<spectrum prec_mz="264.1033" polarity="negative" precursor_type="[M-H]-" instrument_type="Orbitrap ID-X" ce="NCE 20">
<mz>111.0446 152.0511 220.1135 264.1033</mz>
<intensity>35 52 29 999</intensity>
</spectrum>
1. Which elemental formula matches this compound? C14H16FNO3
2. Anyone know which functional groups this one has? carboxylic acid, amide, benzene ring, aryl fluoride
3. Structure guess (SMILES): Cc1ccc(F)cc1C(=O)NC1CCC(C(=O)O)C1
